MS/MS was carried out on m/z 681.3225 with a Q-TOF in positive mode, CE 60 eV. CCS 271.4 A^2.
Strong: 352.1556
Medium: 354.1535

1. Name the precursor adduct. [2M+Na]+
2. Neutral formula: C16H27NO4S
3. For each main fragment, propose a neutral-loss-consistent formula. 352.1556 C16H27NNaO4S+
